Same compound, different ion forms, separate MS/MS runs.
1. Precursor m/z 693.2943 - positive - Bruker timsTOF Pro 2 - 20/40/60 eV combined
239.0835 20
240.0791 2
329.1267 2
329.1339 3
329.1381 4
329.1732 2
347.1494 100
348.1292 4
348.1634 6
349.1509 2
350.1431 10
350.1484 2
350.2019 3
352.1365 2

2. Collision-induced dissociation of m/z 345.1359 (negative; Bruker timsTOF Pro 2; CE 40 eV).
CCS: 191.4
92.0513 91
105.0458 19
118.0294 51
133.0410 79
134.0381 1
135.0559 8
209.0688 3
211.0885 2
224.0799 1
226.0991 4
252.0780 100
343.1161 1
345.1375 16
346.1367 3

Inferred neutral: 346.1435 from 693.2943 as [2M+H]+, 346.1432 from 345.1359 as [M-H]-
{"formula": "C20H18N4O2", "fragments": "from the [M-H]- precursor, 252.0780 C14H10N3O2-; 133.0410 C7H5N2O-; 118.0294 C7H4NO-; 105.0458 C6H5N2-; 92.0513 C6H6N-", "smiles": "Cc1ncccc1C(=O)Nc1cccc(C(=O)NCc2ccccn2)c1"}
